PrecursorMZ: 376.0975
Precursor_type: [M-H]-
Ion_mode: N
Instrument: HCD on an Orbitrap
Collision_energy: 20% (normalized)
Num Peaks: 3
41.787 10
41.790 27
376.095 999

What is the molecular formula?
C20H16ClN5O
Annotated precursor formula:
C20H15ClN5O-
